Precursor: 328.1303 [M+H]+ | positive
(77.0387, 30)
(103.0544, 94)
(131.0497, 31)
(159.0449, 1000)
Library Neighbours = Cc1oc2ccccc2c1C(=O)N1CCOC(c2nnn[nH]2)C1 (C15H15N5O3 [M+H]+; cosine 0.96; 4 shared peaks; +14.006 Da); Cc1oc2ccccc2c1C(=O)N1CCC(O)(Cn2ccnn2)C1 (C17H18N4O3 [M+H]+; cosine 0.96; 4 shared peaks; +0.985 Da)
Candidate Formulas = C20H16F3N (-1.4 ppm), C17H17N3O4 (+3.4 ppm), C15H14FN7O (-4.2 ppm), C12H18ClN7O2 (+6.0 ppm); 49 CHNOPSFCl formulas within 10 ppm
Formula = C17H17N3O4
Fragments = 159.0449 C10H7O2+; 131.0497 C9H7O+; 103.0544 C8H7+; 77.0387 C6H5+
Groups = amide, benzene ring, morpholine, furan
Smiles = Cc1nc(C2COCCN2C(=O)c2c(C)oc3ccccc23)no1
Instrument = Bruker timsTOF Pro 2
Collision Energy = 20/40/60 eV combined
Ccs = 173.4
